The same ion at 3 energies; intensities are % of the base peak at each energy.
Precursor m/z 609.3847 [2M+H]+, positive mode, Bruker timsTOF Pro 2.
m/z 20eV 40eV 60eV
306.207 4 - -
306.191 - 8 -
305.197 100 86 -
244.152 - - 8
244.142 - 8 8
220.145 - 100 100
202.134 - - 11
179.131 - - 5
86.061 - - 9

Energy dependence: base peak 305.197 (C16H25N4O2+) at low CE -> 220.145 (C12H18N3O+) at high CE.
{"fragments": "305.197 C16H25N4O2+; 220.145 C12H18N3O+; 202.134 C12H16N3+", "formula": "C16H24N4O2", "smiles": "C1CC2CC1C(c1cc(NC(=O)CC3COCCN3)n[nH]1)C2"}
